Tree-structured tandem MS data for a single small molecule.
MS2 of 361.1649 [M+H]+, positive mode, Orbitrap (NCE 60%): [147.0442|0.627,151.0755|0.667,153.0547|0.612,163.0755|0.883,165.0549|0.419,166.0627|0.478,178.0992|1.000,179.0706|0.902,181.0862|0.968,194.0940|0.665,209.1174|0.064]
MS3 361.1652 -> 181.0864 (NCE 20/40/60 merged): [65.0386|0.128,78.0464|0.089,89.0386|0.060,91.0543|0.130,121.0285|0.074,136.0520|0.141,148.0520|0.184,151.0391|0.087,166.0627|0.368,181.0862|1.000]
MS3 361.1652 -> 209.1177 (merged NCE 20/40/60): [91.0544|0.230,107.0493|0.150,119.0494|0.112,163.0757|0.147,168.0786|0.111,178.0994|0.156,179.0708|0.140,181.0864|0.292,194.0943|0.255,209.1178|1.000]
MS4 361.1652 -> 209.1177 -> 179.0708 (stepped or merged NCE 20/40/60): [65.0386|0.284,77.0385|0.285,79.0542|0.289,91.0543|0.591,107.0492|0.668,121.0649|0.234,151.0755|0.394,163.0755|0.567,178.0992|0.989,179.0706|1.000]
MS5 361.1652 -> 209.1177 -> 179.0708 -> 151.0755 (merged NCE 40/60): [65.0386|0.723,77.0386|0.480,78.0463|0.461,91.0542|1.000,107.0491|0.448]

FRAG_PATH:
C20H25O6+ -(C10H12O3)-> C10H13O3+
C20H25O6+ -(C8H8O3)-> C12H17O3+ -(C2H6)-> C10H11O3+ -(CO)-> C9H11O2+
- So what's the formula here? C20H24O6
- Compound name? 3-methoxy-4-[1-(3,4,5-trimethoxyphenyl)propan-2-yloxy]benzaldehyde
- Proposed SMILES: COc1cc(C=O)ccc1OC(C)Cc1cc(OC)c(OC)c(OC)c1
